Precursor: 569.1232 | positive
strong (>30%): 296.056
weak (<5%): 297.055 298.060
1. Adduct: [2M+Na]+
2. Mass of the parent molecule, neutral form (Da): 273.0671
3. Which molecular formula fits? C11H15NO5S
4. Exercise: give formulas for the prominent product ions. 296.056 C11H15NNaO5S+
5. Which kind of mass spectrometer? Bruker timsTOF Pro 2
6. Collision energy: 20 eV
7. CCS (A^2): 214.9
